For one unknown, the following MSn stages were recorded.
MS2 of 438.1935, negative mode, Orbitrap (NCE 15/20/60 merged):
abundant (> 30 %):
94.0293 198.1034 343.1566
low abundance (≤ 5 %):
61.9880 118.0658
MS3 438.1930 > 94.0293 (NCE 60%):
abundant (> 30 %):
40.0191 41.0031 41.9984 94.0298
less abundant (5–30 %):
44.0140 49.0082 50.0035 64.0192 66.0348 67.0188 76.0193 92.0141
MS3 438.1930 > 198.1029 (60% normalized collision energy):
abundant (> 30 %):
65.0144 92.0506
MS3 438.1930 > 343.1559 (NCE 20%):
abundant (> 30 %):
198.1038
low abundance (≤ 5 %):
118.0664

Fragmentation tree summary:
C26H24N5O2- -(C21H20N4O)-> C5H4NO-
C26H24N5O2- -(C14H12N2O2)-> C12H12N3-
C26H24N5O2- -(C5H5NO)-> C21H19N4O-
1. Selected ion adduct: [M-H]-
2. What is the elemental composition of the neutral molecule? C26H25N5O2
3. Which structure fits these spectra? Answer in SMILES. n1c(C2CC2)cc(NC(=O)NC(Cn2ccccc2=O)c2ccccc2)n1-c1ccccc1
